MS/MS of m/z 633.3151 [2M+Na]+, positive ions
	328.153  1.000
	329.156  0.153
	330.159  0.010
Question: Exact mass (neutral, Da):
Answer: 305.1627
Question: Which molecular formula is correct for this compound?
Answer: C17H23NO4
Question: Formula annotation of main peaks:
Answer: 328.153 C17H23NNaO4+
Question: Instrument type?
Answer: Bruker timsTOF Pro 2
Question: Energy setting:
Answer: 20 eV
Question: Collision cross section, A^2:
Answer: 259.5
